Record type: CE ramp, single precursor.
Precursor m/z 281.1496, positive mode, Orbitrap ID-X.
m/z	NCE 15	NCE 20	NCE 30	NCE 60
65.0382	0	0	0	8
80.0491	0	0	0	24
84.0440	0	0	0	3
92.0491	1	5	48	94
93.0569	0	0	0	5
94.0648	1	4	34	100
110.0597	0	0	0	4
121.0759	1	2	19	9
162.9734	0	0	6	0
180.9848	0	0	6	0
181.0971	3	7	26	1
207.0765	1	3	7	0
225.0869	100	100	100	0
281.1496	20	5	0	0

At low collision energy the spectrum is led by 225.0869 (C10H13N2O4+); at high energy, 94.0648 (C6H8N+) takes over.
1. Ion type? [M+H]+
2. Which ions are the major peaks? 225.0869 C10H13N2O4+, 181.0971 C9H13N2O2+, 121.0759 C7H9N2+, 94.0648 C6H8N+, 92.0491 C6H6N+, 80.0491 C5H6N+
3. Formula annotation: C14H20N2O4
4. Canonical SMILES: CC(C)(C)OC(=O)N(CCC(=O)O)Cc1cccnc1
